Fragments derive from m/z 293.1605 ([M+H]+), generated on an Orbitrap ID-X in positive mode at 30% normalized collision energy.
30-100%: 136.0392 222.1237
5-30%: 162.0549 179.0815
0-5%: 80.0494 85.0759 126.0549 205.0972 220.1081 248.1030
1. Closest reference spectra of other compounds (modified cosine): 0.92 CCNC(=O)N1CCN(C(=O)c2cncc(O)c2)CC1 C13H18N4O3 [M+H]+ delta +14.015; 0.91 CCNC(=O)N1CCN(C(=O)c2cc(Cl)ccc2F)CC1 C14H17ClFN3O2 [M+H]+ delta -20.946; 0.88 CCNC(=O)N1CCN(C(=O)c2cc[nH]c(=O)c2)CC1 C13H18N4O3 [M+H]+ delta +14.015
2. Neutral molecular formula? C14H20N4O3
3. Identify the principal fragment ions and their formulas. 222.1237 C11H16N3O2+, 205.0972 C11H13N2O2+, 179.0815 C9H11N2O2+, 162.0549 C9H8NO2+, 136.0392 C7H6NO2+, 85.0759 C4H9N2+
4. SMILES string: CCNC(=O)N1CCN(C(=O)c2ccn(C)c(=O)c2)CC1
